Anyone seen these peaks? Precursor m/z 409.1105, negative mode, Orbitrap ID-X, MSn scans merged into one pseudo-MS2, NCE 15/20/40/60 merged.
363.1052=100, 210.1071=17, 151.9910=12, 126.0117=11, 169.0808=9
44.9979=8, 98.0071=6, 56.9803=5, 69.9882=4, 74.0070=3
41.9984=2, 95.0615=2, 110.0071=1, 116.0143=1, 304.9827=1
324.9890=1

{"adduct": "[M+HCOO]-", "candidate_formulas": "C17H21ClN4OS (-0.4 ppm), C14H24N2O5S2 (-1.0 ppm), C10H21FN2O11 (-1.8 ppm), C12H16ClF3N8 (-4.3 ppm), C18H16N6OS (+4.6 ppm); 60 CHNOPSFCl formulas within 5 ppm", "formula": "C17H21ClN4OS", "diagnostic_ions": "41.9984 = cyanate", "groups": "tertiary amine; urea; benzene ring; thiazole; aryl chloride", "smiles": "Cc1nc(CN2CCCN(C(=O)Nc3cccc(Cl)c3)CC2)cs1"}
